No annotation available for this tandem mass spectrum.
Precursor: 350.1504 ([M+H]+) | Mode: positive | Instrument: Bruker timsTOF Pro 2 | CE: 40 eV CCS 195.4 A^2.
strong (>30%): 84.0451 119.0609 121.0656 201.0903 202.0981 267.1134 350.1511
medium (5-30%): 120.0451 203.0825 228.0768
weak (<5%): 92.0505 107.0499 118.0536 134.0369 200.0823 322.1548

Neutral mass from [M+H]+: 350.1504 - 1.0073 = 349.1431 Da.
Formula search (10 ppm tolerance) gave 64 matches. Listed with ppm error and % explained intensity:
C13H19N9OS -0.6 ppm, 100%
C20H19N3O3 +1.4 ppm, 100%
C10H17F2N9O3 +2.5 ppm, 100%
Rather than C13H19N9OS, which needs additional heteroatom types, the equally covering C20H19N3O3 is selected (+1.4 ppm, RDBE 13).
The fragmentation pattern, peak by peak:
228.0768 C12H10N3O2+, loss of C8H10O
202.0981 C11H12N3O+, loss of C9H8O2
121.0656 C8H9O+, loss of C12H11N3O2; methoxybenzyl
120.0451 C7H6NO+, loss of C13H14N2O2
107.0499 C7H7O+, loss of C13H13N3O2; hydroxybenzyl
Structure: c1(=O)cc(C)nc(-c2ccc(NC(=O)Cc3ccc(OC)cc3)cc2)[nH]1 (C20H19N3O3).
